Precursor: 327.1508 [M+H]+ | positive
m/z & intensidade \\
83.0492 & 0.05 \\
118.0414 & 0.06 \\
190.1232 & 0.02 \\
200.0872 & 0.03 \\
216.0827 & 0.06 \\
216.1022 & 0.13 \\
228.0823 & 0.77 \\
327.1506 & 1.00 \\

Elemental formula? C19H19FN2O2. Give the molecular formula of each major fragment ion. 228.0823 C14H11FNO+, 216.1022 C13H14NO2+, 216.0827 C13H11FNO+, 200.0872 C13H11FN+, 118.0414 C8H6O+, 83.0492 C5H7O+. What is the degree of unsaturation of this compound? 11. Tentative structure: CC1CC1C(=O)NCc1ccc(C(=O)Nc2ccc(F)cc2)cc1. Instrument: Bruker timsTOF Pro 2. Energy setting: 20 eV. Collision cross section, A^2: 188.9.
